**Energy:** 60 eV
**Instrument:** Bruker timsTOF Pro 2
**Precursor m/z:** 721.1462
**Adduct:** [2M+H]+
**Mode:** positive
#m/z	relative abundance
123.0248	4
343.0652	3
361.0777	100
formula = C16H13FN4O3S
precursor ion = C32H27F2N8O6S2+
